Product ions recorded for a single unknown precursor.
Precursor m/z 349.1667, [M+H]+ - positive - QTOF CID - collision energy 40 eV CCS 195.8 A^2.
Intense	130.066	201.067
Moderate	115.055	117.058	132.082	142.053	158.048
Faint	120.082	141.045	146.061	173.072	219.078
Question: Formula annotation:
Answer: C20H20N4O2
Question: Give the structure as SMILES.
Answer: COc1ccc(-n2ccc(C(=O)NCC3CC3c3cccnc3)n2)cc1
